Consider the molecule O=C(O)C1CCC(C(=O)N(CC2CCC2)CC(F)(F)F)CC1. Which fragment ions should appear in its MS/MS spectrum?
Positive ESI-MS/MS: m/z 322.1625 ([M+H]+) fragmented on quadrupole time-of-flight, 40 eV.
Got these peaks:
strong (>30%): 79.0553 81.0709 109.0657 137.0608 190.0851 236.0899
medium (5-30%): 91.0548 93.0708 106.0109 108.0261 126.0175 162.0536 188.0889 208.0949 218.0798 254.1008
Collision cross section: 172.4
